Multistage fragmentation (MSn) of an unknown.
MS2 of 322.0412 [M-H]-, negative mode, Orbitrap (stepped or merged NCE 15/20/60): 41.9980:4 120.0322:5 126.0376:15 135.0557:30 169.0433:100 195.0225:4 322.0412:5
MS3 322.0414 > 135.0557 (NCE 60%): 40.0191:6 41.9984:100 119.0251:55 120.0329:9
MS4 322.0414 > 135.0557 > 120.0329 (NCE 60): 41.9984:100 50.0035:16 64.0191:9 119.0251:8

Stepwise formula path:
C14H13ClN3O2S- -(C7H6ClNOS)-> C7H7N2O- -(CH3)-> C6H4N2O-
{"formula": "C14H14ClN3O2S", "smiles": "Cc1sc(NC(=O)Nc2ccc(Cl)cc2)c(C(N)=O)c1C"}
